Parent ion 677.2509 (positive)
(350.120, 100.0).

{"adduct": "[2M+Na]+", "formula": "C14H16F3N5O", "fragments": "350.120 C14H16F3N5NaO+", "instrument": "Bruker timsTOF Pro 2", "collision_energy": "20 eV", "ccs": "238.0"}
